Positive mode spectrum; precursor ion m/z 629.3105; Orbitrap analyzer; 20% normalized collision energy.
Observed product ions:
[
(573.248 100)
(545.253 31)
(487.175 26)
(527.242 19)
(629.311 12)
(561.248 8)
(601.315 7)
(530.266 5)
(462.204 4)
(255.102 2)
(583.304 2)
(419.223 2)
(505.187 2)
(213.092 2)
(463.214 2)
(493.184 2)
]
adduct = [M+H]+
formula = C38H44O8
smiles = C=C(C)C1CCC2(C)CC1c1c(O)c3c(c(CC=C(C)C)c1O2)OC12C(=CC4CC1C(C)(C)OC2(CC=C(C)C(=O)O)C4=O)C3=O
name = Gambogellic Acid
main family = Clusiaceae
